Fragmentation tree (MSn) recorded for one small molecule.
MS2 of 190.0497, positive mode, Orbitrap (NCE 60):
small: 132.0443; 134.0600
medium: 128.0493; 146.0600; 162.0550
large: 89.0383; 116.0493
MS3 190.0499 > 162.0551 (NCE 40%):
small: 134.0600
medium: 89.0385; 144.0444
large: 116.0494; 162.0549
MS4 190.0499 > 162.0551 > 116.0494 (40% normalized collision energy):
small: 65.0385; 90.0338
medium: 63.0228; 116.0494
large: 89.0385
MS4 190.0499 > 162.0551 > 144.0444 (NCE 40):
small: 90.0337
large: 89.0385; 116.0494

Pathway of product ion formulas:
C10H8NO3+ -(CO)-> C9H8NO2+ -(CH2O2)-> C8H6N+
C10H8NO3+ -(CO)-> C9H8NO2+ -(H2O)-> C9H6NO+
1. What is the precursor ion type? [M+H]+
2. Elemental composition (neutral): C10H7NO3
3. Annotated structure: O=C(O)c1ncc2ccccc2c1O
